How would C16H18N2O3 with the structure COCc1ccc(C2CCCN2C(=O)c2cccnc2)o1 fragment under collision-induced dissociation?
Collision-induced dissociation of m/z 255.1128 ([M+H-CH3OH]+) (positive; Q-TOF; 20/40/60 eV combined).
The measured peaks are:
mz=106.029 int=100
mz=78.034 int=88
mz=255.113 int=85
mz=149.084 int=38
mz=120.081 int=25
mz=93.058 int=2
mz=186.055 int=2
